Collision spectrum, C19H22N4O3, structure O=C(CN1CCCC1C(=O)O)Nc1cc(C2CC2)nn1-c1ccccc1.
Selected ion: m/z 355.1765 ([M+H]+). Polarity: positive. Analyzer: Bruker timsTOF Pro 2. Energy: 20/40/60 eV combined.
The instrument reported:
ms2 = [(70.067,4,"C4H8N+"),(100.077,31,"C5H10NO+"),(106.066,5),(128.071,40,"C6H10NO2+"),(133.077,2),(159.087,3),(200.119,75,"C12H14N3+"),(212.119,3,"C13H14N3+"),(226.098,4,"C13H12N3O+"),(309.172,9,"C18H21N4O+"),(355.177,100,"C19H23N4O3+")]
